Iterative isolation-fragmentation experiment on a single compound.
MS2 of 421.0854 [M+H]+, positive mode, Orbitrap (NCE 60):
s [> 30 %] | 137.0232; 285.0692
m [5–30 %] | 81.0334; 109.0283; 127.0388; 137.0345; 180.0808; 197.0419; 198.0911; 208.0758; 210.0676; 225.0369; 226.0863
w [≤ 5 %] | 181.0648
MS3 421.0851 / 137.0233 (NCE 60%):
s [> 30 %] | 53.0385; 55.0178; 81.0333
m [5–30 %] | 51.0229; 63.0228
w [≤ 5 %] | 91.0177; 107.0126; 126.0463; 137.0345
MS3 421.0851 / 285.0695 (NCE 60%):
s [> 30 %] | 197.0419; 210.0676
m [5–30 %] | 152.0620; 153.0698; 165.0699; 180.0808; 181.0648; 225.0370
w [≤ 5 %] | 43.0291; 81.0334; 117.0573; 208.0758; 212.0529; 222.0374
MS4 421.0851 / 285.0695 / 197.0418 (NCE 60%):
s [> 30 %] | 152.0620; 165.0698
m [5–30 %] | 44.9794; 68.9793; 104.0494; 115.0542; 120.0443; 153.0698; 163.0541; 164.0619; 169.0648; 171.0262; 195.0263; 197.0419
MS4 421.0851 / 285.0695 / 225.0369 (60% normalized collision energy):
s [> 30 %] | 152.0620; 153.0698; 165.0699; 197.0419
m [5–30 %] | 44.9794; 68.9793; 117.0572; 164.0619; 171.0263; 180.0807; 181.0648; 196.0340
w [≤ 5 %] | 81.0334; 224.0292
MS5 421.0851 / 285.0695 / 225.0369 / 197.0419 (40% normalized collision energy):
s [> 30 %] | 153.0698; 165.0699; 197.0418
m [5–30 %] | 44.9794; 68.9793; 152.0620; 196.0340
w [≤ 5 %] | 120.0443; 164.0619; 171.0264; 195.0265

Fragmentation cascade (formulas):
C22H17N2O5S+, minus C15H12N2O2S gives C7H5O3+
C22H17N2O5S+, minus C7H4O3 gives C15H13N2O2S+, minus CH4N2O gives C14H9OS+, minus CO gives C13H9S+
Formula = C22H16N2O5S
Smiles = c1(O)cc(C(=O)Nc2nc(-c3ccc(O)c(O)c3)c(-c3ccccc3)s2)ccc1O
Name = COH29
